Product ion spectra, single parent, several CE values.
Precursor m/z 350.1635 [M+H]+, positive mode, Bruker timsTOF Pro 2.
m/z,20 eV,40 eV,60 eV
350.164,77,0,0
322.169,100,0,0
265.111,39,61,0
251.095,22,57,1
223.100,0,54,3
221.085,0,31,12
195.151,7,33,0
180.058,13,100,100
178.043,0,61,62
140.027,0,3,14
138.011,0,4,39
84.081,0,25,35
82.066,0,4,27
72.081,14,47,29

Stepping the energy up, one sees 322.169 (C17H25ClN3O+) lose its lead to 180.058 (C10H11ClN+).
FRAGMENTS: 322.169 C17H25ClN3O+; 265.111 C14H18ClN2O+; 251.095 C13H16ClN2O+; 223.100 C12H16ClN2+; 221.085 C12H14ClN2+; 195.151 C11H19N2O+; 180.058 C10H11ClN+; 178.043 C10H9ClN+
FORMULA: C18H24ClN3O2
SMILES: CCN1CCCN(C2CCCN(c3ccccc3Cl)C2=O)CC1=O
NAME: 4-[1-(2-chlorophenyl)-2-oxopiperidin-3-yl]-1-ethyl-1,4-diazepan-2-one
